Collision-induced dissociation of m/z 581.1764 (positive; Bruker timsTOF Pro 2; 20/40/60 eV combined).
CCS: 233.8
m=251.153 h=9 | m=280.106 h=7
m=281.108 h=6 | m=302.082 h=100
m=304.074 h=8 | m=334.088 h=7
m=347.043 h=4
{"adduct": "[2M+Na]+", "formula": "C14H17NO3S", "precursor_ion": "C28H34N2NaO6S2+", "fragments": "302.082 C14H17NNaO3S+"}
